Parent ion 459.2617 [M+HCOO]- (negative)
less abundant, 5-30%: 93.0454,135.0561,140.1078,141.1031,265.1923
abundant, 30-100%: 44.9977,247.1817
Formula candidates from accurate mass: C23H34N4O3 (+1.0 ppm), C21H36F2N4S (+1.5 ppm), C17H36F2N4O5 (-4.5 ppm); 28 CHNOPSFCl formulas within 5 ppm
Which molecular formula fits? C23H34N4O3
Q: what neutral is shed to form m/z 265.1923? C9H10N2O3
Detected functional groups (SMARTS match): amide, pyridine
Any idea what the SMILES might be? CC(=O)Nc1ccc(CNC(=O)C2CCC(NC(=O)CC3CCCCC3)CC2)cn1
MS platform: Orbitrap ID-X
Collision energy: 60% (normalized)
